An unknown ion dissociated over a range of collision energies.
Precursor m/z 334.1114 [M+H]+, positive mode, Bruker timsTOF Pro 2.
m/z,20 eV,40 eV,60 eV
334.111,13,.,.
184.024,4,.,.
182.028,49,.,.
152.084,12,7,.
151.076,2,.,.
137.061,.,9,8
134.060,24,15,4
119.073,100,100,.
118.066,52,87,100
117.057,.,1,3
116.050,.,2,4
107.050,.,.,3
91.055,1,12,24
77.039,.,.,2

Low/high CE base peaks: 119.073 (C8H9N+) / 118.066 (C8H8N+).
Fragments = 182.028 C8H8NO2S+; 152.084 C9H12O2+; 119.073 C8H9N+; 118.066 C8H8N+; 91.055 C7H7+
Formula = C17H19NO4S
Smiles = COc1cc(S(=O)(=O)N2CCc3ccccc32)c(OC)cc1C
Name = 1-(2,5-dimethoxy-4-methylbenzenesulfonyl)-2,3-dihydro-1H-indole
